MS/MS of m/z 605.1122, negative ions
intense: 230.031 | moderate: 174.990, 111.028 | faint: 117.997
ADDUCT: [2M-H]-
FORMULA: C12H17NO4S2
SMILES: Cc1cc(C)c(S(=O)(=O)N(CCC(=O)O)C2CC2)s1
INSTRUMENT: Bruker timsTOF Pro 2
COLLISION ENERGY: 60 eV
CCS: 222.9
